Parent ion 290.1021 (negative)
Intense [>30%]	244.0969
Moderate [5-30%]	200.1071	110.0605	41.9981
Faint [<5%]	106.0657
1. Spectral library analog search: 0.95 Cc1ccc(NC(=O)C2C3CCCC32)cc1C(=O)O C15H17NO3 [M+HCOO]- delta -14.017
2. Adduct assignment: [M+HCOO]-
3. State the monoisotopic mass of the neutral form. 245.1052
4. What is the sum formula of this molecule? C14H15NO3
5. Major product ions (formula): 244.0969 C14H14NO3-, 200.1071 C13H14NO-, 110.0605 C6H8NO-, 106.0657 C7H8N-, 41.9981 CNO-
6. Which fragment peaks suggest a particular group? 41.9981 = cyanate
7. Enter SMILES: Cc1ccc(NC(=O)C2CC=CC2)cc1C(=O)O
8. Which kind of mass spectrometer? Orbitrap ID-X
9. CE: stepped or merged NCE 15/20/60
